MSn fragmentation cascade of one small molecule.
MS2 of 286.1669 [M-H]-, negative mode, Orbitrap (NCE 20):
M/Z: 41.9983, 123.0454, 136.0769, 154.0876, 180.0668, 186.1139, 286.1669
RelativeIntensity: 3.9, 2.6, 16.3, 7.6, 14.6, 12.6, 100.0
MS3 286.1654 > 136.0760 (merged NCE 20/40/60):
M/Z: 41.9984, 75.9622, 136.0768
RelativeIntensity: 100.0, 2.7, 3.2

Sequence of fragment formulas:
C14H24NO5- -(C6H14O4)-> C8H10NO-
What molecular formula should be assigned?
C14H25NO5
What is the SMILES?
COC(C(C)C(=O)O)C1CCCN1C(=O)OC(C)(C)C
